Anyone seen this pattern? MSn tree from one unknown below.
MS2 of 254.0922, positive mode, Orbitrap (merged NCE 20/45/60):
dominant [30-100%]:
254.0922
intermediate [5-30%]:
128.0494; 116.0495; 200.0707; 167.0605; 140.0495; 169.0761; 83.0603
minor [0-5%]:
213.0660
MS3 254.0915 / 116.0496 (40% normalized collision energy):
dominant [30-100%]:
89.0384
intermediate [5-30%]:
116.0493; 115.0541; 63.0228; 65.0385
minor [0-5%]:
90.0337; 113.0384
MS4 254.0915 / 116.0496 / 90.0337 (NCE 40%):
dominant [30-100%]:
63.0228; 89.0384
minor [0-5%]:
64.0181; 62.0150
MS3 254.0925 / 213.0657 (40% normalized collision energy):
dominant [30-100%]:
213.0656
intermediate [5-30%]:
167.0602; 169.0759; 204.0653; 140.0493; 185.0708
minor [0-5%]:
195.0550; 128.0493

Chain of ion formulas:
C14H12N3O2+, minus C2H3N gives C12H9N2O2+
PRECURSOR_TYPE: [M+H]+. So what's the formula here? C14H11N3O2. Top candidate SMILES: Cc1nccn1-c1cc(C(=O)O)c2ccccc2n1.
